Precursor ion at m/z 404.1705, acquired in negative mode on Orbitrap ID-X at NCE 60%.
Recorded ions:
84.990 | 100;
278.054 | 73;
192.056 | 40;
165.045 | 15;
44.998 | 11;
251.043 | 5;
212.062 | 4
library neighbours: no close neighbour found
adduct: [M-H]-
candidate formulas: C20H22F3N5O (+0.3 ppm), C17H23F4N5O2 (-2.5 ppm), C17H35Cl2FNO2P (+2.8 ppm), C15H32ClNO9 (+3.0 ppm), C18H27F3N3O2P (-3.8 ppm); 54 CHNOPSFCl formulas within 5 ppm
formula: C20H22F3N5O
precursor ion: C20H21F3N5O-
class: Organoheterocyclic compounds > Azoles > Imidazoles
smiles: CN1CCC(CNc2ccc3ncc(-c4cccc(OC(F)(F)F)c4)n3n2)CC1
